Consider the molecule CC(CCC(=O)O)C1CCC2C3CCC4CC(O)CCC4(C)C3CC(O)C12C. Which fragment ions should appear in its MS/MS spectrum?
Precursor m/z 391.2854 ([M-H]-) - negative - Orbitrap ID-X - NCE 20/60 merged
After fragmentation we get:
strong (>30%): 391.2837 [C24H39O4-]
medium (5-30%): 137.0238 93.0341 [C6H5O-] 345.2783 [C23H37O2-] 343.2627 [C23H35O2-]
weak (<5%): 327.2669 [C23H35O-] 253.0500
